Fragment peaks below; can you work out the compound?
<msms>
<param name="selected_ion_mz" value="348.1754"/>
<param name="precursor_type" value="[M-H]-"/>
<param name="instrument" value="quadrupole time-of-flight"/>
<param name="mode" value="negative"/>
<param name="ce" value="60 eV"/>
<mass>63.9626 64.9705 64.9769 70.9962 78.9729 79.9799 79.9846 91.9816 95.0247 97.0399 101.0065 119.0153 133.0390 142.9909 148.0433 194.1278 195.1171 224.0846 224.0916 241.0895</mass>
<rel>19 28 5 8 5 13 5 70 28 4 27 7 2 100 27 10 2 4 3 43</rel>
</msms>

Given [M-H]-, one obtains M = 348.1754 + 1.0073 = 349.1827 Da.
Tolerance 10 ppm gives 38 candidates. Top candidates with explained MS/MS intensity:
C18H27N3O2S +0.8 ppm, 86%
C15H28FN3O3S -2.5 ppm, 97%
C16H32NO3PS -3.9 ppm, 88%
C15H31N3O2S2 -8.9 ppm, 95%
Coverage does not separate C15H28FN3O3S from C15H31N3O2S2; the formula is C15H28FN3O3S (-2.5 ppm, RDBE 3).
Fragment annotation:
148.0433 C5H10NO2S-, loss of C10H17FN2O
101.0065 C4H5OS-, loss of C11H22FN3O2
95.0247 C4H3N2O-, loss of C11H24FNO2S
91.9816 CH2NO2S-, loss of C14H25FN2O
79.9799 H2NO2S-, loss of C15H25FN2O
78.9729 HNO2S-, loss of C15H26FN2O
70.9962 C3H3S-, loss of C12H24FN3O3
64.9705 HO2S-, loss of C15H26FN3O
63.9626 O2S-, loss of C15H27FN3O
Cleavage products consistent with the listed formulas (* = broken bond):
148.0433 *CC(C)(C)CS(=O)(=O)N*
95.0247 *NC1CC(=O)N(*)C1
91.9816 *CS(=O)(=O)N*
79.9799 *NS(*)(=O)=O
Result: 3-fluoro-2,2-dimethyl-N-[1-(1-methylpiperidin-4-yl)-5-oxopyrrolidin-3-yl]propane-1-sulfonamide | C15H28FN3O3S | C1CN(C)CCC1N1CC(NS(=O)(=O)CC(C)(C)CF)CC1=O
